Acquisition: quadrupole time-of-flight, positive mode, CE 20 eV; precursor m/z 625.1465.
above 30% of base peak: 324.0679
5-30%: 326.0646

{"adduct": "[2M+Na]+", "neutral_mass": "301.0784", "formula": "C13H16FNO4S"}
